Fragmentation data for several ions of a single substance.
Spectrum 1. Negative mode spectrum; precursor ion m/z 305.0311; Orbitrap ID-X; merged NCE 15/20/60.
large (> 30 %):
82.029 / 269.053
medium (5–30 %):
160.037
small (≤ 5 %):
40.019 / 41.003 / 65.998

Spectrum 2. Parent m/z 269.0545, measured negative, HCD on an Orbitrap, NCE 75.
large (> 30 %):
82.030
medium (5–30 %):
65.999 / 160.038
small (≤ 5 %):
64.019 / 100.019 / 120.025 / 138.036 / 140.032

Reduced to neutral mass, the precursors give 270.0617 from 305.0311 as [M+Cl]-, 270.0618 from 269.0545 as [M-H]-.
What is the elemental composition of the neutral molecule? C12H9F3N2O2
Propose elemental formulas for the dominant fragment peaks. from the [M-H]- precursor, 160.038 C7H5F3N-; 120.025 C7H3FN-; 100.019 C7H2N-; 82.030 C4H4NO-; 65.999 C3NO-
Can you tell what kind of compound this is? Benzenoids > Benzene and substituted derivatives > Anilides
Annotation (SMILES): Cc1oncc1C(=O)Nc1ccc(C(F)(F)F)cc1
Annotated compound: leflunomide
